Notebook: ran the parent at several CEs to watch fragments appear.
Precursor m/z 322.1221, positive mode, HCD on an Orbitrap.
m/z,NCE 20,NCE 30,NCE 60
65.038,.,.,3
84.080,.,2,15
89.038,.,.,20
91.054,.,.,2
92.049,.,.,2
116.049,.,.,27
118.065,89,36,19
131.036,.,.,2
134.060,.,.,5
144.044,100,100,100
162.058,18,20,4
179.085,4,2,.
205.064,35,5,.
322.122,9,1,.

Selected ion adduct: [M+H]+
Give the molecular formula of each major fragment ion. 205.064 C7H13N2O3S+, 162.058 C6H12NO2S+, 144.044 C9H6NO+, 118.065 C8H8N+, 116.049 C8H6N+, 84.080 C5H10N+
Provide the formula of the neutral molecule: C15H19N3O3S
Candidate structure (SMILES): c12ccccc1cc(C(=O)NC1CCCN(S(C)(=O)=O)C1)[nH]2
